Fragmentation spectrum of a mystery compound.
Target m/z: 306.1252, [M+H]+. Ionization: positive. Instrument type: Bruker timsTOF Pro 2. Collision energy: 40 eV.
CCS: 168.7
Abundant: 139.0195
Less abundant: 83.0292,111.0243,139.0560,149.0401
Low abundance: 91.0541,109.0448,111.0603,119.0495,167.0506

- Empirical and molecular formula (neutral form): C15H16FN3O3
- Structure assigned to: N-[(3-cyclopropyl-1,2,4-oxadiazol-5-yl)methyl]-2-ethoxy-3-fluorobenzamide
- Enter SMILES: CCOc1c(F)cccc1C(=O)NCc1nc(C2CC2)no1
